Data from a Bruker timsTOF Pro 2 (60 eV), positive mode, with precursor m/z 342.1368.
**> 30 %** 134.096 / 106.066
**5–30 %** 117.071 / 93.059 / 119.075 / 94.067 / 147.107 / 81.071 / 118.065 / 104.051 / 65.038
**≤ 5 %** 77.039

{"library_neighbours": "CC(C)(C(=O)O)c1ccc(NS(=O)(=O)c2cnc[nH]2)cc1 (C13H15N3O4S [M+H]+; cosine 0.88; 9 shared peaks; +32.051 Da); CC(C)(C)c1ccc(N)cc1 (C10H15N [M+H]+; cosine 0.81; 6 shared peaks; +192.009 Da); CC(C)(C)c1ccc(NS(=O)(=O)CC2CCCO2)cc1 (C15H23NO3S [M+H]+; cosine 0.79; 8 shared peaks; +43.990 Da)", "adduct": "[M+H]+", "neutral_mass": "341.1297", "formula": "C16H23NO5S", "precursor_ion": "C16H24NO5S+", "fragments": "134.096 C9H12N+, 119.075 C5H13NS+, 118.065 C8H8N+, 117.071 C9H9+, 104.051 C4H10NS+, 94.067 C6H8N+, 93.059 C6H7N+, 81.071 C6H9+", "smiles": "O=C(O)C(C)(C)c1ccc(NS(=O)(=O)CC2CCCCO2)cc1"}
